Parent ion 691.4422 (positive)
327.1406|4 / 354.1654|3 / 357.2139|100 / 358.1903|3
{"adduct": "[2M+Na]+", "formula": "C19H30N2O3", "instrument": "Bruker timsTOF Pro 2", "collision_energy": "40 eV", "ccs": "262.7"}
